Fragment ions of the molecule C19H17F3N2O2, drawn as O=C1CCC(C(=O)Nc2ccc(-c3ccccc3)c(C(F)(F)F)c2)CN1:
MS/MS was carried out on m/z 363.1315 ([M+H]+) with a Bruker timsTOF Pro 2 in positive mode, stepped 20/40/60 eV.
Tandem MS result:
- INTENSE, > 30 %: 98.060 [C5H8NO+]	126.055 [C6H8NO2+]	363.132 [C19H18F3N2O2+]
- MODERATE, 5–30 %: 70.065 [C4H8N+]	198.072 [C13H9FN+]	201.052	209.058	236.069 [C13H9F3N+]	238.084 [C13H11F3N+]	250.083 [C14H11F3N+]	274.084 [C16H11F3N+]	306.110 [C17H15F3NO+]	323.119 [C19H16FN2O2+]	334.105 [C18H15F3NO2+]	346.104 [C19H15F3NO2+]
- FAINT, ≤ 5 %: 152.063	264.065 [C14H9F3NO+]	318.111 [C18H15F3NO+]
